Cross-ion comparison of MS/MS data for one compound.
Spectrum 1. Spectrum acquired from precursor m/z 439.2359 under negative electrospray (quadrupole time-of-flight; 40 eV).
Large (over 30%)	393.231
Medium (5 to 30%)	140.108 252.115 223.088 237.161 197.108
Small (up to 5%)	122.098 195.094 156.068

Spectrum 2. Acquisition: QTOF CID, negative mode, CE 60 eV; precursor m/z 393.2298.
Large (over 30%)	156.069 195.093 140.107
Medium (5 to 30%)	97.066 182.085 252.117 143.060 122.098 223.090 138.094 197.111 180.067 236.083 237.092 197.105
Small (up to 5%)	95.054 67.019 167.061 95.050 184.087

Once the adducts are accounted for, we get 394.2377 from 439.2359 as [M+HCOO]-; 394.2371 from 393.2298 as [M-H]-.
- Molecular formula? C23H30N4O2
- What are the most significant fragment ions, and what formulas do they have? from the [M+HCOO]- precursor, 393.231 C23H29N4O2-, 252.115 C15H14N3O-, 237.161 C13H21N2O2-, 223.088 C14H11N2O-, 140.108 C8H14NO-
- Deduced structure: C1c2cnc(-c3ccccc3)n2CCC1C(=O)NCC1(C(=O)N(C)C)CCCC1
